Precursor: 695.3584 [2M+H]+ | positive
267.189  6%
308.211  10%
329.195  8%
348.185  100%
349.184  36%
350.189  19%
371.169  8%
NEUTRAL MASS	347.1746
FORMULA	C20H21N5O
INSTRUMENT	Bruker timsTOF Pro 2
COLLISION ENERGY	20 eV
CCS	267.2
